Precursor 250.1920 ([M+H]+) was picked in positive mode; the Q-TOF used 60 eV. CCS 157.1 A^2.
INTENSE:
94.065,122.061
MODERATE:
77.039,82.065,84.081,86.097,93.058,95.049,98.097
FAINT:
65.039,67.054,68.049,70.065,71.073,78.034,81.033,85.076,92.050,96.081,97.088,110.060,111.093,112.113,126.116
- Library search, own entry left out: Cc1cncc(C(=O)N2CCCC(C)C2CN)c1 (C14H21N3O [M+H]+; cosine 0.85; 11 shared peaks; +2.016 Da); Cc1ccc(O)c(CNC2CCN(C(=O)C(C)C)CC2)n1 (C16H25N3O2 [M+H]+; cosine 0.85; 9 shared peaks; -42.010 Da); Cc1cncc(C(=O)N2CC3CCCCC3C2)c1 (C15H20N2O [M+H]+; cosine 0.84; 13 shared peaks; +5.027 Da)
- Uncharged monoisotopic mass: 249.1841
- Formula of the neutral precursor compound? C14H23N3O
- Assign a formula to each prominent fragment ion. 122.061 C7H8NO+, 98.097 C6H12N+, 94.065 C6H8N+, 93.058 C6H7N+, 86.097 C5H12N+
- Output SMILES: Cc1ccc(O)c(CN2CCN(C)CC2(C)C)n1
